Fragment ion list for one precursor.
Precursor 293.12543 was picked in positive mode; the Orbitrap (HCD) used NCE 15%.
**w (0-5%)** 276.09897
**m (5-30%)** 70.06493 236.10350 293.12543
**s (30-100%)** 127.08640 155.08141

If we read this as [M+H]+, the neutral should be 293.12543 - 1.0073 = 292.1182 Da.
Entry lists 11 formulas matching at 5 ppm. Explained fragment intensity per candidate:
C10H17FN4O5 -0.5 ppm, 100%
C11H21N2O5P -2.2 ppm, 100%
C12H21ClN2O4 -2.8 ppm, 100%
C13H16N4O4 +3.4 ppm, 100%
C11H18F2N4OS +4.2 ppm, 76%
Tied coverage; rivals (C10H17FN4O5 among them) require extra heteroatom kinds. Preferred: C13H16N4O4, +3.4 ppm, RDBE 8.
Breaking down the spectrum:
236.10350 C11H14N3O3+, loss of C2H3NO
155.08141 C7H11N2O2+, loss of C6H6N2O2
127.08640 C6H11N2O+, loss of C7H6N2O3
70.06493 C4H8N+, loss of C9H9N3O4; pyrrolinium (proline/pyrrolidine immonium)
Substructure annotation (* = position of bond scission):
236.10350 *N1CCCC1C(=O)Nc1ccc([N+](=O)[O-])cc1
155.08141 *C(=O)C1CCCN1C(=O)CN
127.08640 *C1CCCN1C(=O)CN
70.06493 *C1CCCN1*
Our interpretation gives Glycyl-N-(4-nitrophenyl)-L-prolinamide (C13H16N4O4): NCC(=O)N1CCCC1C(=O)Nc1ccc([N+](=O)[O-])cc1
